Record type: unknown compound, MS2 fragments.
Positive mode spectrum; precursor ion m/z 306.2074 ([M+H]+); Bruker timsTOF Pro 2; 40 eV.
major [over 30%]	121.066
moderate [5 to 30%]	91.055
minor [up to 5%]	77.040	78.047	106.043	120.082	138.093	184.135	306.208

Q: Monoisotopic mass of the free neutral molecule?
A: 305.1991
Q: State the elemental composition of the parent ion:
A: C18H28NO3+
Q: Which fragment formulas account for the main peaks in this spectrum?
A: 121.066 C8H9O+; 91.055 C7H7+; 77.040 C6H5+
Q: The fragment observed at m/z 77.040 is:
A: C6H5+
Q: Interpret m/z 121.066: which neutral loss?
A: C10H19NO2
Q: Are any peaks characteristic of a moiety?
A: 91.055 = benzyl/tropylium; 77.040 = phenyl
Q: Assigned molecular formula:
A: C18H27NO3
Q: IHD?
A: 6
Q: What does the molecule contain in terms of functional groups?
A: alcohol; methoxy; tertiary amine; benzene ring; piperidine
Q: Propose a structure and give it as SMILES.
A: CCOC1CC(O)C12CCN(Cc1cccc(OC)c1)CC2
